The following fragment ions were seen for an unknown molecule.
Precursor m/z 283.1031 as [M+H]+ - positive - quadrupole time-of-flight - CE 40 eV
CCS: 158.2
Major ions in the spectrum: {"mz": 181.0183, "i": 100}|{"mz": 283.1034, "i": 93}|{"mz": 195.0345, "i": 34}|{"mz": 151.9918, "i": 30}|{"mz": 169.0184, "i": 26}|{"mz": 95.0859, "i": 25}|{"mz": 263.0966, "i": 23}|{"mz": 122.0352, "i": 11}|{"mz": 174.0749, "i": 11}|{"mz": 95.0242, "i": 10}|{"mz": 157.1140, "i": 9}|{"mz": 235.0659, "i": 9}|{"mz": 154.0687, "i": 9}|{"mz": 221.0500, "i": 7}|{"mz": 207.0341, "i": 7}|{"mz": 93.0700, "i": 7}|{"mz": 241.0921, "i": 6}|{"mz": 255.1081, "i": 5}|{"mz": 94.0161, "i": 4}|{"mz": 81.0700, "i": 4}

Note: [M+H]+ assumed; M = 283.1031 - 1.0073 = 282.0958 Da.
Entry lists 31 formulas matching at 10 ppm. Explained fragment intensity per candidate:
C13H21Cl2FO +1.7 ppm, 73%
C12H21ClFO2P +2.3 ppm, 78%
C12H15FN4OS +2.7 ppm, 100%
C11H17ClF2N2O2 +4.1 ppm, 74%
The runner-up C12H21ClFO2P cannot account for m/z 151.9918, which C12H15FN4OS explains as C5H2N3OS+.
Best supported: C12H15FN4OS, mass error +2.7 ppm, RDBE 7.
Annotated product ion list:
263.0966 C12H15N4OS+, loss of hydrogen fluoride (FH)
235.0659 C10H11N4OS+, loss of C2H5F
221.0500 C9H9N4OS+, loss of C3H7F
207.0341 C8H7N4OS+, loss of C4H9F
181.0183 C6H5N4OS+, loss of C6H11F
169.0184 C5H5N4OS+, loss of C7H11F
151.9918 C5H2N3OS+, loss of C7H14FN
95.0859 C7H11+, loss of C5H5FN4OS
93.0700 C7H9+, loss of C5H7FN4OS
These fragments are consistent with 3-(2-fluoroethyl)-1-[5-(1,2-oxazol-3-yl)-1,3,4-thiadiazol-2-yl]piperidine, C12H15FN4OS (FCCC1CCCN(c2nnc(-c3ccon3)s2)C1).
